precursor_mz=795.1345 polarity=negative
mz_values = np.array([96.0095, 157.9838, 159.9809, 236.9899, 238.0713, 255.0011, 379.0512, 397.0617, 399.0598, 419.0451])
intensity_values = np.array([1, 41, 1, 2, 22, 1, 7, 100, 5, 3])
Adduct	[2M-H]-
Formula	C17H19ClN2O5S
Fragments	238.0713 C11H12NO5-, 157.9838 C6H5ClNS-
Rdbe	9
Smiles	O=C(CC1Sc2ccc(Cl)cc2NC1=O)NCC1(C(=O)O)CCOCC1
Instrument	Bruker timsTOF Pro 2
Collision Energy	40 eV
Ccs	255.8
